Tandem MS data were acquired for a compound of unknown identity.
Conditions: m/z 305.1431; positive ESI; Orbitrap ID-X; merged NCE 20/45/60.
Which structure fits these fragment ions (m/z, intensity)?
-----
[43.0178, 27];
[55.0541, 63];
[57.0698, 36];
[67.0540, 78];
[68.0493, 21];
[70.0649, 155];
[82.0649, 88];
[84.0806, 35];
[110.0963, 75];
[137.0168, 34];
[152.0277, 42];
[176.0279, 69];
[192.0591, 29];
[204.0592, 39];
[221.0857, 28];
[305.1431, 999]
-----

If [M+H]+ is correct, the neutral compound is 305.1431 - 1.0073 = 304.1358 Da.
My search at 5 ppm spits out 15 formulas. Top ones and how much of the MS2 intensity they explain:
C15H20N4OS +0.1 ppm, 100%
C14H22ClFN2O2 +1.4 ppm, 100%
C13H22FN2O3P +2.0 ppm, 100%
C12H21FN4O2S -3.6 ppm, 80%
C12H18F2N4O3 +3.7 ppm, 96%
Coverage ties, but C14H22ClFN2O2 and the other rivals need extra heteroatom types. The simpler C15H20N4OS is right (+0.1 ppm; RDBE 8).
Given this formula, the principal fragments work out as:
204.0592 C10H10N3S+, loss of C5H11NO
176.0279 C8H6N3S+, loss of C7H15NO
152.0277 C6H6N3S+, loss of C9H15NO
110.0963 C7H12N+, loss of C8H9N3OS
82.0649 C5H8N+, loss of C10H13N3OS
70.0649 C4H8N+, loss of C11H13N3OS; pyrrolinium (proline/pyrrolidine immonium)
67.0540 C5H7+, loss of C10H14N4OS
57.0698 C4H9+, loss of C11H12N4OS; butyl cation
55.0541 C4H7+, loss of C11H14N4OS
Proposed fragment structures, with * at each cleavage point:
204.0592 *CCC(C*)Nc1nc2cnccc2s1
152.0277 *Nc1nc2cnccc2s1
70.0649 *C1CCN(*)C1
Verdict: c1cc2sc(NC3CCN(C4CCOCC4)C3)nc2cn1 (formula C15H20N4OS).
Note: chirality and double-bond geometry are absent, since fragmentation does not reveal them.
